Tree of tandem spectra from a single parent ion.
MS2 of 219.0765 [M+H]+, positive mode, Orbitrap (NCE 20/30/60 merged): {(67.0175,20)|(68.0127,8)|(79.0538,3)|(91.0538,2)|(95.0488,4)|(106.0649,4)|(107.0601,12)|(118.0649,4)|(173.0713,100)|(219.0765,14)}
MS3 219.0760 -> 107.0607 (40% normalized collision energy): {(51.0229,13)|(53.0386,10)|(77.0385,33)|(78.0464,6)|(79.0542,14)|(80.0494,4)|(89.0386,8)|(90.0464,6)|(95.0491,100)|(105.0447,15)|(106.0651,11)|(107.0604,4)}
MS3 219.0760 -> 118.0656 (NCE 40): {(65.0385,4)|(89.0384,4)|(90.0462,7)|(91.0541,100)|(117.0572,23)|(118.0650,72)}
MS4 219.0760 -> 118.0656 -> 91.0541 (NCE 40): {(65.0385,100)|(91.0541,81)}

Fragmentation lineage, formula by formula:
C11H11N2O3+ -(C3H3NO3)-> C8H8N+ -(CHN)-> C7H7+
Formula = C11H10N2O3
Smiles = C1(CC(=O)O)=NN(c2ccccc2)C(=O)C1
